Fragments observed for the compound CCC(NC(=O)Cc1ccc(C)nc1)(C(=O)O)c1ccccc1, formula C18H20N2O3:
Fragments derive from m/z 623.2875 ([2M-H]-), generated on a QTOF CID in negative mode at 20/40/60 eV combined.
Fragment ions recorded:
106.0651 / 33.0
267.1419 / 20.0
267.1524 / 88.1
311.1418 / 100.0
